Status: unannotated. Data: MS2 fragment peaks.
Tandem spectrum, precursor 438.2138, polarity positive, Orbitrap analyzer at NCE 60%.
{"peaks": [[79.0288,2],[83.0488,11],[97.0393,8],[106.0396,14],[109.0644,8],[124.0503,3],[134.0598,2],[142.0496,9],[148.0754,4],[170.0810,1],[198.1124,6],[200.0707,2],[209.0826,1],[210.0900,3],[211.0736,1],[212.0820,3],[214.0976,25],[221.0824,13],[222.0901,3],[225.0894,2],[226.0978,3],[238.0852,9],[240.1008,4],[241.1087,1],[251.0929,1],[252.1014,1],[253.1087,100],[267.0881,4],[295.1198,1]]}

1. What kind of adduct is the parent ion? [M+H]+
2. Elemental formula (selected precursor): C23H28N5O4+
3. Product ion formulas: 267.0881 C14H11N4O2+, 253.1087 C14H13N4O+, 221.0824 C13H9N4+, 198.1124 C10H16NO3+, 142.0496 C6H8NO3+, 109.0644 C7H9O+, 97.0393 C4H5N2O+, 83.0488 C5H7O+
4. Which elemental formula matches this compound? C23H27N5O4
5. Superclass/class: Organoheterocyclic compounds / Azoles
6. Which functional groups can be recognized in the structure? amide; methoxy; benzene ring; piperidine; imidazole
7. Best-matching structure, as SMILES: c1cncc2nc(-c3ccc(OC)cc3)c(NCCC(=O)N3CCC4(CC3)OCCO4)n12
8. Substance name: 1-{1,4-DIOXA-8-AZASPIRO[4.5]DECAN-8-YL}-3-{[2-(4-METHOXYPHENYL)IMIDAZO[1,2-A]PYRAZIN-3-YL]AMINO}PROPAN-1-ONE
